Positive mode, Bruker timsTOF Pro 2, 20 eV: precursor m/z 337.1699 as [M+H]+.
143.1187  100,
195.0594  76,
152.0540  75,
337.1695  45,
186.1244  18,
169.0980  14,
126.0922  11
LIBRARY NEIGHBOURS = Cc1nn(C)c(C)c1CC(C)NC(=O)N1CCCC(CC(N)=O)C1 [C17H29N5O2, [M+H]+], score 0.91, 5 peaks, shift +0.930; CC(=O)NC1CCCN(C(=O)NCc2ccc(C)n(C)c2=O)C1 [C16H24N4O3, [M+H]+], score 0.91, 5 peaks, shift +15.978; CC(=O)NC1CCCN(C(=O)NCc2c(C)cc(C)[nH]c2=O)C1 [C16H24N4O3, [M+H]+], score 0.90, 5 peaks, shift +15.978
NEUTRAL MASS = 336.1620
CANDIDATE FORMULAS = C16H21F5N2 (+0.4 ppm), C13H25FN4O3S (-1.5 ppm), C16H24N4O2S (+1.9 ppm), C13H22F2N4O4 (+5.1 ppm), C12H20N10S (+9.9 ppm); 43 CHNOPSFCl formulas within 10 ppm
FORMULA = C16H24N4O2S
FRAGMENTS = 195.0594 C9H11N2OS+; 152.0540 C8H10NS+; 143.1187 C7H15N2O+
RDBE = 7
SMILES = CC(NC(=O)N1CCCC(CC(N)=O)C1)c1csc(C2CC2)n1
